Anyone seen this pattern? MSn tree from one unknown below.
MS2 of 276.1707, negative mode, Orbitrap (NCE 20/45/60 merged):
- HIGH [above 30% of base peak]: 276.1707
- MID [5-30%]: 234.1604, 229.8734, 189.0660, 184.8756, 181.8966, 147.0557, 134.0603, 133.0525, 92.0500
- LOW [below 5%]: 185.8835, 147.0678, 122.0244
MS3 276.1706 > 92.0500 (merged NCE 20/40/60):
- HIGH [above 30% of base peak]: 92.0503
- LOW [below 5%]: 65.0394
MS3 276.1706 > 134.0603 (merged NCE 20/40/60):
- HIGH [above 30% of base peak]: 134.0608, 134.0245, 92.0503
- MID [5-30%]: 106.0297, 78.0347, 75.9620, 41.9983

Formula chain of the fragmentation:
C15H22N3O2- -(C9H16N2O2)-> C6H6N-
C15H22N3O2- -(C7H14N2O)-> C8H8NO-
Question: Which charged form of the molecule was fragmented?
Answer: [M-H]-
Question: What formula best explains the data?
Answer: C15H23N3O2
Question: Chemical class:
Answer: Benzenoids > Benzene and substituted derivatives > Benzoic acids and derivatives
Question: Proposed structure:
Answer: CCN(CC)CCNC(=O)c1ccc(NC(C)=O)cc1
Question: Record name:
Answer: N-Acetylprocainamide
